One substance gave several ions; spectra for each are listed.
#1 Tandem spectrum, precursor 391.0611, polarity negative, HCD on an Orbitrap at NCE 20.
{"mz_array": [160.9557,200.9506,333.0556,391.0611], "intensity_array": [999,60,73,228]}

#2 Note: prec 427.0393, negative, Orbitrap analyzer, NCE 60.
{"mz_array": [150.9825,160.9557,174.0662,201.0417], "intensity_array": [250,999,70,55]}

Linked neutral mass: 392.0684 from 391.0611 as [M-H]-, 392.0699 from 427.0393 as [M+Cl]-
formula	C19H18Cl2N2O3
fragments	from the [M-H]- precursor, 333.0556 C17H15Cl2N2O-; 200.9506 C8H3Cl2O2-; 160.9557 C6H3Cl2O-
smiles	O=C(COc1ccc(Cl)cc1Cl)Nc1cccc(N2CCCCC2=O)c1
